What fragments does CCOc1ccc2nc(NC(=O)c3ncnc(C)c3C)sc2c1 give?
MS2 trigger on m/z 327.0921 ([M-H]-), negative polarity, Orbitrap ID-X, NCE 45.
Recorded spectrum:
# Tall, >30%
298.0528
# Medium, 5-30%
138.0017, 164.0042, 190.9914, 191.0149, 192.0230, 254.0390, 255.0465
